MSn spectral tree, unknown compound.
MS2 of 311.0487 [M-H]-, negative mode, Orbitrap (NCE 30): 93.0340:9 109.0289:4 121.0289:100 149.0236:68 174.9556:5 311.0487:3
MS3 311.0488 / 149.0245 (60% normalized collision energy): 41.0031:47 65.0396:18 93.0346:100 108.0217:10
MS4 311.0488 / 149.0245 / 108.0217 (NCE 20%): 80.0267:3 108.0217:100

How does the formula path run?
C16H11N2O3S-, minus C8H6N2S gives C8H5O3-, minus C2HO gives C6H4O2-
1. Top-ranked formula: C16H12N2O3S
2. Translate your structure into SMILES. O=C(Nc1ccc2ncsc2c1)C1COc2ccccc2O1
